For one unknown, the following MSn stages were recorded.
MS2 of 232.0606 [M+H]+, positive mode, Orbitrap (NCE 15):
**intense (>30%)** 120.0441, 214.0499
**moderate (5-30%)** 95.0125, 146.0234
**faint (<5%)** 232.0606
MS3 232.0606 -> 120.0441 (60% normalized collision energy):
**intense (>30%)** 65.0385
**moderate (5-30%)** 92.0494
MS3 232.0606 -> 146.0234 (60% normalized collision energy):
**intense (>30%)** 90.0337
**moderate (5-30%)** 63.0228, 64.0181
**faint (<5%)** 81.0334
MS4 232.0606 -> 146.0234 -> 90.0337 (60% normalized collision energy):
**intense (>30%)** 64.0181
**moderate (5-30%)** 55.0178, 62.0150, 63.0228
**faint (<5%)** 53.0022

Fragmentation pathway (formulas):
C12H10NO4+ -(C5H4O3)-> C7H6NO+
C12H10NO4+ -(C4H6O2)-> C8H4NO2+ -(C2O2)-> C6H4N+
Formula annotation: C12H9NO4
Exam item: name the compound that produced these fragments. 2-(furan-2-amido)benzoic acid
Identify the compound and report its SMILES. O=C(Nc1ccccc1C(=O)O)c1ccco1
